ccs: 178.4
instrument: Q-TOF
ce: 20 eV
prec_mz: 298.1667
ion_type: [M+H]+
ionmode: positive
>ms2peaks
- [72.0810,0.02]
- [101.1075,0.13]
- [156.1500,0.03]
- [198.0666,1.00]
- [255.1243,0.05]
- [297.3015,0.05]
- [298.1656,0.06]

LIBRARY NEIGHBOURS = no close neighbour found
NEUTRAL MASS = 297.1590
FORMULA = C16H19N5O
PRECURSOR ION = C16H20N5O+
FRAGMENTS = 255.1243 C14H15N4O+; 198.0666 C11H8N3O+; 101.1075 C5H13N2+
GROUPS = tertiary amine, urea, benzene ring, pyrimidine
SMILES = C1(N(C)C)CN(C(=O)Nc2cnc(-c3ccccc3)nc2)C1
NAME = 3-(dimethylamino)-N-(2-phenylpyrimidin-5-yl)azetidine-1-carboxamide
